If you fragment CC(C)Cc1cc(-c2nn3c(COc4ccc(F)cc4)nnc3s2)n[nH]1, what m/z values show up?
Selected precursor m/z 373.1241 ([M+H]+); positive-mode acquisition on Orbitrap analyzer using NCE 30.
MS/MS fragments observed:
262.0994 <100%>
261.0916 <20%> <C11H13N6S+>
83.9901 <12%>
373.1235 <10%> <C17H18FN6OS+>
150.1025 <7%>
